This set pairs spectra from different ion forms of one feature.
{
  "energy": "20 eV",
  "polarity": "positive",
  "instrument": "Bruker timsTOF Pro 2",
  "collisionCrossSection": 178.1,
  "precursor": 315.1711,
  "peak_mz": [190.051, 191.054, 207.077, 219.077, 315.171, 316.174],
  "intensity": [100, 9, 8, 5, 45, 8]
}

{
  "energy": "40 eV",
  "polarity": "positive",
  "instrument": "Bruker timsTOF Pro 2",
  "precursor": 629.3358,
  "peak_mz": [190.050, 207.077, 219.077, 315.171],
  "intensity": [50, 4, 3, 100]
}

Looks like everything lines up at 314.1638 from 315.1711 as [M+H]+; 314.1643 from 629.3358 as [2M+H]+ neutral.
Identify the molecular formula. C18H22N2O3
Q: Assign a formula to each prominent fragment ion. from the [2M+H]+ precursor, 315.171 C18H23N2O3+, 207.077 C10H11N2O3+, 190.050 C10H8NO3+
Identify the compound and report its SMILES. O=C1NCCOc2ccc(C(=O)N3CCC3C3CCCC3)cc21
Putative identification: 7-(2-cyclopentylazetidine-1-carbonyl)-2,3,4,5-tetrahydro-1,4-benzoxazepin-5-one
